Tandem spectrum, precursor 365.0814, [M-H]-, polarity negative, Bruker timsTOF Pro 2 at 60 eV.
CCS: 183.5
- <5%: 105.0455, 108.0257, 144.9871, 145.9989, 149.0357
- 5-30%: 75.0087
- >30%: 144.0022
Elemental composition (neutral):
C16H16ClFN4O3
What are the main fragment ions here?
149.0357 C7H5N2O2-; 144.0022 C6H4ClFN-; 108.0257 C6H3FN-
Proposed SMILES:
CN1C(=O)COC(C(=O)Nc2cccc(F)c2Cl)C1c1cnn(C)c1
Proposed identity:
rac-(2R,3S)-N-(2-chloro-3-fluorophenyl)-4-methyl-3-(1-methyl-1H-pyrazol-4-yl)-5-oxomorpholine-2-carboxamide
